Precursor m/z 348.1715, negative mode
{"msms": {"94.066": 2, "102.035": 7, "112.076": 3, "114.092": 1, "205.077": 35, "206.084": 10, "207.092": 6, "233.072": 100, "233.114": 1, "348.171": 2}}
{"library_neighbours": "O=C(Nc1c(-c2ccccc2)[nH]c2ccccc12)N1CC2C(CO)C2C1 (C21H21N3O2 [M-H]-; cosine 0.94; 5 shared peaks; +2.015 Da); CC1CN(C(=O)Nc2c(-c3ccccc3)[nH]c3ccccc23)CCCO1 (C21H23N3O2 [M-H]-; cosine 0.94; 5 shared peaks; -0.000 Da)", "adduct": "[M-H]-", "formula": "C21H23N3O2", "groups": "alcohol; urea; benzene ring; indole; piperidine", "smiles": "CC1CCC(O)CN1C(=O)Nc1c(-c2ccccc2)[nH]c2ccccc12", "name": "rac-(2R,5S)-5-hydroxy-2-methyl-N-(2-phenyl-1H-indol-3-yl)piperidine-1-carboxamide", "instrument": "Orbitrap ID-X", "collision_energy": "45% (normalized)"}
